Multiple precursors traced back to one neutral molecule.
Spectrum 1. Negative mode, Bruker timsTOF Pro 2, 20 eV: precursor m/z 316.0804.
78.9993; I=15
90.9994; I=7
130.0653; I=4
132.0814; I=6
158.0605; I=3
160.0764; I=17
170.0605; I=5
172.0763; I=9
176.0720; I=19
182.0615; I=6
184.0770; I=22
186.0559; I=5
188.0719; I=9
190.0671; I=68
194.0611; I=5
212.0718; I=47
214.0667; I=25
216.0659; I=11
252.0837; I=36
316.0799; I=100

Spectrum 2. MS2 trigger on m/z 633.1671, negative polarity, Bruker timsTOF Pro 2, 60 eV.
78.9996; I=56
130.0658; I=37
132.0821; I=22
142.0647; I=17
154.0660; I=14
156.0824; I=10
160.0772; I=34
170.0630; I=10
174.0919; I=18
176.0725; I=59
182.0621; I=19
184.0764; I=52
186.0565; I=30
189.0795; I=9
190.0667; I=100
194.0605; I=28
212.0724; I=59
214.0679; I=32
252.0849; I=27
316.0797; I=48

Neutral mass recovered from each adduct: 317.0877 from 316.0804 as [M-H]-; 317.0872 from 633.1671 as [2M-H]-.
Q: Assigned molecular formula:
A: C14H14F3NO4
Q: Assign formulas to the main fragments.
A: from the [M-H]- precursor, 252.0837 C13H12F2NO2-; 212.0718 C13H10NO2-; 184.0770 C12H10NO-; 176.0720 C10H10NO2-; 160.0764 C10H10NO-
Q: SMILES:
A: O=C(O)C1Cc2ccccc2CN1C(=O)COCC(F)(F)F
